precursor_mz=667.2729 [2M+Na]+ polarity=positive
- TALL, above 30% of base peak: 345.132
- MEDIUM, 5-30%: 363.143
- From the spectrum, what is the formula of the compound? C18H18N4O2
- Which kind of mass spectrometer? Bruker timsTOF Pro 2
- CE: 20/40/60 eV combined
- Collision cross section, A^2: 267.4
